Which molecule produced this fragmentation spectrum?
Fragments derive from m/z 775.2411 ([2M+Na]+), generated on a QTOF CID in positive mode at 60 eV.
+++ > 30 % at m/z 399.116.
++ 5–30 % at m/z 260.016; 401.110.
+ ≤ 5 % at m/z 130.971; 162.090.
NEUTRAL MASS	376.1257
FORMULA	C19H21FN2O3S
RDBE	10
GROUPS	carboxylic acid, amide, benzene ring, piperidine, thiazole, aryl fluoride
SMILES	O=C(O)CCC1CCCCN1C(=O)c1csc(Cc2ccccc2F)n1
NAME	3-(1-{2-[(2-fluorophenyl)methyl]-1,3-thiazole-4-carbonyl}piperidin-2-yl)propanoic acid
